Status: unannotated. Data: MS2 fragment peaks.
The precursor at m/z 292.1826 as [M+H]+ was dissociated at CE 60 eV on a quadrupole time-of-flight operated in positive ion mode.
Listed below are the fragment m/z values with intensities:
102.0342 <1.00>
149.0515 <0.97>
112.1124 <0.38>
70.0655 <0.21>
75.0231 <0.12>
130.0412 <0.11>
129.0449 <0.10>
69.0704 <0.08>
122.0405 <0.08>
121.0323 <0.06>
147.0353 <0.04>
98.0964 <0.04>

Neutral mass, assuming [M+H]+: 292.1826 - 1.0073 = 291.1753 Da.
My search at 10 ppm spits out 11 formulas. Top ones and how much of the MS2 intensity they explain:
C18H26ClN -0.2 ppm, 57%
C16H22FN3O +2.2 ppm, 100%
C16H25N3S -5.5 ppm, 60%
C19H21N3 +6.1 ppm, 60%
m/z 149.0515 fits C8H6FN2+ from C16H22FN3O but has no sub-formula in C19H21N3.
With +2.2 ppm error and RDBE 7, C16H22FN3O fits the fragments better than the alternatives.
Assign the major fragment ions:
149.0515 C8H6FN2+, loss of C8H17NO
112.1124 C7H14N+, loss of C9H9FN2O
102.0342 C7H4N+, loss of C9H19FN2O
75.0231 C6H3+, loss of C10H20FN3O
70.0655 C4H8N+, loss of C12H15FN2O
Fragment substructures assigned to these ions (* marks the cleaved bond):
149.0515 *CNc1ccc(C#N)cc1F
112.1124 *CN1CCC(C)CC1
102.0342 *c1ccc(C#N)cc1*
Note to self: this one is CC1CCN(CC(O)CNc2ccc(C#N)cc2F)CC1, C16H22FN3O.
